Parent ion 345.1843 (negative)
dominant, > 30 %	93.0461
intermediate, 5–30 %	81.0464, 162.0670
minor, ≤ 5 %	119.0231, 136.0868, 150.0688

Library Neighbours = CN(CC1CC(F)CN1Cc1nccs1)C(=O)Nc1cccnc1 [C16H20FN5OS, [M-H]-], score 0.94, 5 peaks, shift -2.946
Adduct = [M-H]-
Neutral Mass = 346.1917
Candidate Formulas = C17H23FN6O (-0.5 ppm), C19H26F4O (-1.2 ppm), C17H31O5P (+1.9 ppm), C22H25F3 (+2.1 ppm), C15H30F3O3P (+9.0 ppm); 38 CHNOPSFCl formulas within 10 ppm
Formula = C17H23FN6O
Fragments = 162.0670 C8H8N3O-; 93.0461 C5H5N2-; 81.0464 C4H5N2-
Smiles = CN(CC1CC(F)CN1Cc1nccn1C)C(=O)Nc1cccnc1
Instrument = Bruker timsTOF Pro 2
Collision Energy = 40 eV
Ccs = 181.9
